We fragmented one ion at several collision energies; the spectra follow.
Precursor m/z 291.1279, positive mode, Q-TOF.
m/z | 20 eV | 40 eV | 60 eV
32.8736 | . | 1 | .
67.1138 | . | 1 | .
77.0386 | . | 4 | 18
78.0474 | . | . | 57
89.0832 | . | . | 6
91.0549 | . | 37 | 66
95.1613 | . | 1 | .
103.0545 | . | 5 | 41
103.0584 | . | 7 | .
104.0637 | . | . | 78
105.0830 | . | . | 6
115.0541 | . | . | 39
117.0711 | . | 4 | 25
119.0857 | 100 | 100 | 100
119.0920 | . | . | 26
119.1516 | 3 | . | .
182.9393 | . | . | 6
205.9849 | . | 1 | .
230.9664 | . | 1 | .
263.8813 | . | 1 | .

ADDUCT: [M+H]+
FRAGMENTS: 119.0857 C9H11+, 117.0711 C9H9+, 104.0637 C8H8+, 103.0545 C8H7+, 91.0549 C7H7+, 77.0386 C6H5+
FORMULA: C14H18N4OS
NAME: 2-(3-{[(2,5-dimethylphenyl)methyl]sulfanyl}-5-methyl-4H-1,2,4-triazol-4-yl)acetamide
SMILES: Cc1ccc(C)c(CSc2nnc(C)n2CC(N)=O)c1
